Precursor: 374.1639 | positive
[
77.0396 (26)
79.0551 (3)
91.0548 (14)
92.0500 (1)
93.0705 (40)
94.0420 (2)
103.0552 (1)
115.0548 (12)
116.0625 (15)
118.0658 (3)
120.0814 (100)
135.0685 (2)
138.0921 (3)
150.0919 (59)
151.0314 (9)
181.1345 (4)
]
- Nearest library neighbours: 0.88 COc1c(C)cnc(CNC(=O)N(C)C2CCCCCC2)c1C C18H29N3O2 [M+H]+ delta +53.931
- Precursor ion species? [M+H]+
- Formulas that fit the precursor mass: C11H26ClFN7O2P (+2.2 ppm), C20H24ClN3O2 (+2.5 ppm), C18H20FN5O3 (+4.3 ppm), C21H19N5O2 (+7.4 ppm); 74 CHNOPSFCl formulas within 10 ppm
- Determine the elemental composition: C20H24ClN3O2
- Peak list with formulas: 150.0919 C9H12NO+; 120.0814 C8H10N+; 116.0625 C9H8+; 91.0548 C7H7+; 77.0396 C6H5+
- Compound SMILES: COc1c(C)cnc(CN(C)C(=O)NC2CCc3c(Cl)cccc32)c1C
- Compound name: 3-(4-chloro-2,3-dihydro-1H-inden-1-yl)-1-[(4-methoxy-3,5-dimethylpyridin-2-yl)methyl]-1-methylurea
- Instrument: Bruker timsTOF Pro 2
- CE: 60 eV
- Collision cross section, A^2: 196.0
